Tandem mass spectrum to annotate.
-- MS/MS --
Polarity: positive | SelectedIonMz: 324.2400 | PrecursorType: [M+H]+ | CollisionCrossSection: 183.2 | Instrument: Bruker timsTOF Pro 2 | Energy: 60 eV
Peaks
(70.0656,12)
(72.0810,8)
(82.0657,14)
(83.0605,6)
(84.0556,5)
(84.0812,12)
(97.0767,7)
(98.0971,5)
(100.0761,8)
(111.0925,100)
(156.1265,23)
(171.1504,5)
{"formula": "C16H29N5O2", "smiles": "CC(O)CN1CCN(CC(=O)Nc2ccnn2C(C)C)CC1C"}
